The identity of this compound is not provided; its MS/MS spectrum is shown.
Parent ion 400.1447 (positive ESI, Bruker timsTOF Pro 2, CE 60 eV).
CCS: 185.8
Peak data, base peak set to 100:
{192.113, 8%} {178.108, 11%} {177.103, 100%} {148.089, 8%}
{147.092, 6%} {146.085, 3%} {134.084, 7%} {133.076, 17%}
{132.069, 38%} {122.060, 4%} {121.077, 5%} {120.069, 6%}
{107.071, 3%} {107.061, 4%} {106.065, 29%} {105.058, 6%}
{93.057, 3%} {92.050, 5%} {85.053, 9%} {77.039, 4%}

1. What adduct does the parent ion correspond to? [M+H]+
2. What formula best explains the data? C19H21N5O3S
3. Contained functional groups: amide, aniline nitrogen, pyridine, morpholine, thiophene
4. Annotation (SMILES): c1cscc1-c1noc(CCC(=O)NCc2ccc(N3CCOCC3)nc2)n1
